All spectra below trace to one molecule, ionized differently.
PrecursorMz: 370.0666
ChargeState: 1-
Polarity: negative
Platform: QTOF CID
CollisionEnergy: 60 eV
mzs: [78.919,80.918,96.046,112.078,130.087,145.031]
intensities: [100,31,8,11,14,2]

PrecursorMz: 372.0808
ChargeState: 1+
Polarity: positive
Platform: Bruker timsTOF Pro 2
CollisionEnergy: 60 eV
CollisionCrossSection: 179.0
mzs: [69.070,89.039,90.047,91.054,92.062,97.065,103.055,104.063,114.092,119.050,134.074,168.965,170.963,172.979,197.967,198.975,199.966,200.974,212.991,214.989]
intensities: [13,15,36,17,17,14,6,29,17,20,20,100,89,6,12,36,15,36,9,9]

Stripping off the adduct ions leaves 371.0739 from 370.0666 as [M-H]-; 371.0735 from 372.0808 as [M+H]+.
- Formula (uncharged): C16H22BrNO4
- Write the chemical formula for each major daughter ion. from the [M-H]- precursor, 130.087 C6H12NO2-, 112.078 C6H10NO-, 96.046 C5H6NO-, 78.919 Br-
- Deduced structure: COc1ccc(Br)cc1CCC(=O)NC(C)(C)CCC(=O)O
